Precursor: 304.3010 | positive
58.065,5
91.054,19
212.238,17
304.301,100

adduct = [M]+
formula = C21H38N+
precursor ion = C21H38N+
groups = quaternary ammonium, benzene ring, long alkyl chain
smiles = C(CCCCCC)CCCCC[N+](C)(C)Cc1ccccc1
name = Benzododecinium
instrument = Orbitrap ID-X
collision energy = NCE 20%
